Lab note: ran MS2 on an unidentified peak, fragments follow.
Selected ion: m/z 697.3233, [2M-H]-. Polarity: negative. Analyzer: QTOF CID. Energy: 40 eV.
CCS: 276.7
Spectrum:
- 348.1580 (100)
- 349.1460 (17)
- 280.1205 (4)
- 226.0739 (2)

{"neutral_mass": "349.1651", "precursor_ion": "C36H37N14O2-", "fragments": "348.1580 C18H18N7O-; 280.1205 C15H14N5O-", "formula": "C18H19N7O", "rdbe": "13", "groups": "benzene ring; imidazole; pyrazole; pyrimidine", "name": "6-{[3-(1H-imidazol-1-yl)-2-methylpropyl]amino}-1-phenyl-1H,4H,5H-pyrazolo[3,4-d]pyrimidin-4-one", "smiles": "CC(CNc1nc2c(cnn2-c2ccccc2)c(=O)[nH]1)Cn1ccnc1"}
